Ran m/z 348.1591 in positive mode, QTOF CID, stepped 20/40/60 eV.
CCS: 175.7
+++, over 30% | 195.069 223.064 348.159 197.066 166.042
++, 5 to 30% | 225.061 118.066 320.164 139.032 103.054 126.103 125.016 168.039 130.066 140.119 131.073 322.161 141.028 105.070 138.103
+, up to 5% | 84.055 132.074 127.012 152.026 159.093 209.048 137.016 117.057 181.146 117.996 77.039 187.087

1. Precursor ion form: [M+H]+
2. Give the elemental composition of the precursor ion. C17H23ClN5O+
3. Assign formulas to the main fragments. 223.064 C11H12ClN2O+, 195.069 C10H12ClN2+, 166.042 C9H9ClN+
4. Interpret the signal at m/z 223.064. C11H12ClN2O+
5. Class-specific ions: 125.016 = chlorobenzyl
6. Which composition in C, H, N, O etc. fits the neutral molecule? C17H22ClN5O
7. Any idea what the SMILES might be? Clc1ccccc1C1C(=O)NCCN1Cc1nnc(C)n1CCC
